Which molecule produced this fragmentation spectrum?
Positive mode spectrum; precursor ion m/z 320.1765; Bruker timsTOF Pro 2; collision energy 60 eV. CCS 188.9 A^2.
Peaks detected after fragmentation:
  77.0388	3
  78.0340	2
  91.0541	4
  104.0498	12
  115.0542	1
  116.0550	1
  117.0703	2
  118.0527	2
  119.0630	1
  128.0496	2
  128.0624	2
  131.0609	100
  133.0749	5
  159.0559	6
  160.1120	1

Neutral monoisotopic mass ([M+H]+): 320.1765 - 1.0073 = 319.1692 Da
10 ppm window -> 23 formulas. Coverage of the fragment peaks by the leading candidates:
C17H22FN3O2 -1.2 ppm, 95%
C20H21N3O +2.4 ppm, 95%
C19H26ClNO -3.3 ppm, 21%
C13H18FN9 +7.2 ppm, 91%
C17H25N3OS -8.2 ppm, 95%
Parsimony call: C20H21N3O (+2.4 ppm, RDBE 12) beats C17H22FN3O2, which covers the fragments equally but needs more heteroatom kinds.
Main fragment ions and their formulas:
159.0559 C9H7N2O+, loss of C11H15N
133.0749 C8H9N2+, loss of C12H13NO
131.0609 C8H7N2+, loss of C12H15NO
104.0498 C7H6N+, loss of C13H16N2O
91.0541 C7H7+, loss of C13H15N3O; benzyl/tropylium
Structure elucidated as n1cccc2c(CC(=O)N3CC(c4ccccc4)CC3C)c[nH]c12; its formula is C20H21N3O.
